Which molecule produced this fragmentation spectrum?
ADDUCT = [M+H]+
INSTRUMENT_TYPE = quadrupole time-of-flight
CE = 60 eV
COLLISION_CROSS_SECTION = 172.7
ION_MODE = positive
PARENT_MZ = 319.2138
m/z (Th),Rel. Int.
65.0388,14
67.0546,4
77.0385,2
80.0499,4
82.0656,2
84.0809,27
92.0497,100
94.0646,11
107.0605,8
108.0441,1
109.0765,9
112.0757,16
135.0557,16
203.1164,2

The [M+H]+ assignment implies a neutral mass of 319.2138 - 1.0073 = 318.2065 Da.
Searched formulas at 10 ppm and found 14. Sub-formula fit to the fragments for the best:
C10H26N10S +0.8 ppm, 92%
C17H26N4O2 +3.0 ppm, 100%
C10H23FN10O +7.8 ppm, 93%
C12H24F2N8 -8.4 ppm, 100%
C22H26N2 -9.7 ppm, 84%
On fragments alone C17H26N4O2 and C12H24F2N8 are a draw. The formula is C17H26N4O2 (+3.0 ppm, RDBE 7).
Main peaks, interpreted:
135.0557 C7H7N2O+, loss of C10H20N2O
112.0757 C6H10NO+, loss of C11H17N3O
109.0765 C6H9N2+, loss of C11H18N2O2
94.0646 C6H8N+, loss of C11H19N3O2
92.0497 C6H6N+, loss of C11H21N3O2
84.0809 C5H10N+, loss of C12H17N3O2; tetrahydropyridinium (piperidine type)
65.0388 C5H5+, loss of C12H22N4O2
All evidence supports C17H26N4O2 with the connectivity CC(C)N(C)C(=O)N1CCC(C(=O)NCc2cccnc2)CC1.
Closely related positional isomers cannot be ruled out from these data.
